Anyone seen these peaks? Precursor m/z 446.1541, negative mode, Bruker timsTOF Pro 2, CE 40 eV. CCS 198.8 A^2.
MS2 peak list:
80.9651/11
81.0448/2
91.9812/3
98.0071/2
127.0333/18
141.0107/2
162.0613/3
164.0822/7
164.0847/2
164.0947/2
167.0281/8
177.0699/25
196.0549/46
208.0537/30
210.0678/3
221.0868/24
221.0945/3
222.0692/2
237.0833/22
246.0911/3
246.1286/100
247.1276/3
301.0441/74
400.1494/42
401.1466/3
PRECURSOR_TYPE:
[M+HCOO]-
What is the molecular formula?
C16H27N5O3S2
Top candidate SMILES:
CNc1snc(C)c1C(=O)N1CCN(S(=O)(=O)N2CCCCCC2)CC1
